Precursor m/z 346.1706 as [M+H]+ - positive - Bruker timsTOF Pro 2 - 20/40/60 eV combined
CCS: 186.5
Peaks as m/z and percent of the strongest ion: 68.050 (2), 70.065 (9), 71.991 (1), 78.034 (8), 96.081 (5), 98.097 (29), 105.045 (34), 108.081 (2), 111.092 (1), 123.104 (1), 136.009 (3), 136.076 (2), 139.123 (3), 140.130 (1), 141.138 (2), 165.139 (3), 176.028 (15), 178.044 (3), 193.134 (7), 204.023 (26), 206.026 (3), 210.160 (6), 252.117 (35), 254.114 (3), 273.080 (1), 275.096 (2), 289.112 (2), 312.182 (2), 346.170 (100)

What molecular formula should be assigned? C17H23N5OS. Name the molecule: N-ethyl-N-(1-ethylpyrrolidin-3-yl)-2-[(pyridin-2-yl)amino]-1,3-thiazole-4-carboxamide. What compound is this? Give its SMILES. C1C(N(CC)C(=O)c2csc(Nc3ccccn3)n2)CCN1CC.
